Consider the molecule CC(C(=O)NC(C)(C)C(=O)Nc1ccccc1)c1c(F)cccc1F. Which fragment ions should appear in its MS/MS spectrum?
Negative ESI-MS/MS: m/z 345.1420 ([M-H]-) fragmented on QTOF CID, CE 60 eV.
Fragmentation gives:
Low, below 5% at m/z 163.0432 177.1044.
Mid, 5-30% at m/z 160.0764 162.0354.
High, above 30% of base peak at m/z 92.0507 149.0280 164.0520.
Ion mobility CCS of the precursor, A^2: 180.7
